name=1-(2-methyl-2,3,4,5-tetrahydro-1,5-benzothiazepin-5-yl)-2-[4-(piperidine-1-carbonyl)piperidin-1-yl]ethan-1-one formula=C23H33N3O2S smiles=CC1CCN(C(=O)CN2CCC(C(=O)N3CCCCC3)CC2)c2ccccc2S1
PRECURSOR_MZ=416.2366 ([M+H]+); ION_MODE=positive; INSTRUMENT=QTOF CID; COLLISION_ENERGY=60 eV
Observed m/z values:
Ion at 84.082, int. 5 [C5H10N+]; Ion at 86.097, int. 5 [C5H12N+]; Ion at 94.066, int. 4 [C6H8N+]; Ion at 96.082, int. 27 [C6H10N+]; Ion at 98.097, int. 62 [C6H12N+];
Ion at 112.076, int. 12 [C6H10NO+]; Ion at 124.076, int. 100 [C7H10NO+]; Ion at 126.092, int. 23 [C7H12NO+]; Ion at 140.108, int. 8 [C8H14NO+]; Ion at 150.038, int. 6 [C8H8NS+];
Ion at 166.124, int. 45 [C10H16NO+]; Ion at 209.166, int. 53 [C12H21N2O+]
